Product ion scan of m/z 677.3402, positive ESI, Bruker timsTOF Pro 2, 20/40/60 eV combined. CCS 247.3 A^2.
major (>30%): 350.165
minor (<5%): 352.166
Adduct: [2M+Na]+
Formula: C16H23F2N3O2
Precursor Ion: C32H46F4N6NaO4+
